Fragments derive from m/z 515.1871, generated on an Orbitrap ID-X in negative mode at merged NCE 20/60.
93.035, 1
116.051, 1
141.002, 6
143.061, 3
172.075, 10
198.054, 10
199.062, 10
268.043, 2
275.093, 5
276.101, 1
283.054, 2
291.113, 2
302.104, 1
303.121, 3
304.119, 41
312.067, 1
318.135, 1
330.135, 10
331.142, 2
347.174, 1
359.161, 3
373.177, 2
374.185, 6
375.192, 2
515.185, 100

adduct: [M-H]-
neutral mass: 516.1944
candidate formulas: C27H28N6O3S (0.0 ppm), C24H32ClF3N4OS (+1.2 ppm), C35H29FOS (+4.0 ppm), C19H33ClN10OS2 (-4.8 ppm); 204 CHNOPSFCl formulas within 5 ppm
formula: C27H28N6O3S
groups: amide; tertiary amine; aniline nitrogen; sulfonamide; benzene ring; piperazine; pyrazole
smiles: CN1CCN(c2ccc(C(=O)Nc3cc(-c4cccc(NS(=O)(=O)c5ccccc5)c4)[nH]n3)cc2)CC1
name: bpr1j-097
